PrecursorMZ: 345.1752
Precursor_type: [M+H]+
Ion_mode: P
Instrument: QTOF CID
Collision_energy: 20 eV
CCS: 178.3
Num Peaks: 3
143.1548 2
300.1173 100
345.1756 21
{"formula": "C18H24N4OS", "smiles": "C(=O)(Cc1csc(-c2cccnc2)n1)N1CCCCC1CN(C)C", "name": "1-{2-[(dimethylamino)methyl]piperidin-1-yl}-2-[2-(pyridin-3-yl)-1,3-thiazol-4-yl]ethan-1-one"}
